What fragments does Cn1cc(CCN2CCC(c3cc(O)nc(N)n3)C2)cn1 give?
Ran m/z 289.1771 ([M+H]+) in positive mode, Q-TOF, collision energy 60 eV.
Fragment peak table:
Tall | 109.077 [C6H9N2+]
Medium | 67.042 [C4H5N+] 68.050 [C4H6N+] 80.050 [C5H6N+] 82.065 [C5H8N+] 83.060 [C4H7N2+] 94.053 [C5H6N2+] 110.060
Ion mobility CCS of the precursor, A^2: 162.7
